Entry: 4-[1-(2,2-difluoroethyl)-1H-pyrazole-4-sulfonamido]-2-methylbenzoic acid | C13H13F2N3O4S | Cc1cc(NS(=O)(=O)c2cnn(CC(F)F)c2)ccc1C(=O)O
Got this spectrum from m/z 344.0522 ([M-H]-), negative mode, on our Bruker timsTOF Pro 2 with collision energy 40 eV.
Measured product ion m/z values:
mz[131.0427]=1.00 C5H5F2N2-
mz[111.0363]=0.76 C5H4FN2-
mz[90.0231]=0.66
mz[149.0478]=0.45 C8H7NO2-
mz[91.0309]=0.43
mz[300.0636]=0.40 C12H12F2N3O2S-
mz[105.0584]=0.35 C7H7N-
mz[344.0530]=0.22 C13H12F2N3O4S-
mz[110.0283]=0.22
mz[144.0687]=0.17
mz[185.0720]=0.16
mz[106.0659]=0.15 C7H8N-
mz[169.0769]=0.13
mz[148.0403]=0.12 C8H6NO2-
mz[104.0502]=0.11 C7H6N-
mz[251.0129]=0.08 C10H7N2O4S-
mz[236.0497]=0.07 C10H10N3O2S-
mz[157.0767]=0.06
mz[89.0153]=0.05
mz[207.0225]=0.04
CCS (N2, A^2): 175.6
